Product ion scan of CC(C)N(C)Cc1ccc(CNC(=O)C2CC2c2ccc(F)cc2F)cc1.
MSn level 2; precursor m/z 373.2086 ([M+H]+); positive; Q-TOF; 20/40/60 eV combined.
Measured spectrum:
strong (>30%): 373.2090 300.1200 181.0466 163.0361 153.0517 120.0812
medium (5-30%): 191.0422 151.0360 133.0454 127.0359 93.0702 91.0544
